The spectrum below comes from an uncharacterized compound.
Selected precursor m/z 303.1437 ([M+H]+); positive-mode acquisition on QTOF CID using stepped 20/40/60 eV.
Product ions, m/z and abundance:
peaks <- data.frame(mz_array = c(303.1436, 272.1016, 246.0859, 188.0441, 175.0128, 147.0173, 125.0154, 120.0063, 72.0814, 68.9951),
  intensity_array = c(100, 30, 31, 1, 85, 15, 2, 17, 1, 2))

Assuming [M+H]+, what neutral mass results? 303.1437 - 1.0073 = 302.1364 Da.
33 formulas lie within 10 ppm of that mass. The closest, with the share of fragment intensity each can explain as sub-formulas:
C9H19N8O2P -1.4 ppm, 99%
C10H19ClN8O -2.0 ppm, 99%
C13H17F3N4O +3.2 ppm, 100%
The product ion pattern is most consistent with C13H17F3N4O (mass error +3.2 ppm, RDBE 6).
Main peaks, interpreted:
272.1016 C12H13F3N3O+, loss of methylamine (CH5N)
246.0859 C10H11F3N3O+, loss of C3H7N
175.0128 C6H2F3N2O+, loss of C7H16N2
147.0173 C5H2F3N2+, loss of C8H16N2O
Likely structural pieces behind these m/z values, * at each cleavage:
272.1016 *C(C)CN(CC(*)C)C(=O)c1cnc(C(F)(F)F)nc1
175.0128 *C(=O)c1cnc(C(F)(F)F)nc1
147.0173 *c1cnc(C(F)(F)F)nc1
Final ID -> C1C(C)N(C)C(C)CN1C(=O)c1cnc(C(F)(F)F)nc1 | C13H17F3N4O
Remember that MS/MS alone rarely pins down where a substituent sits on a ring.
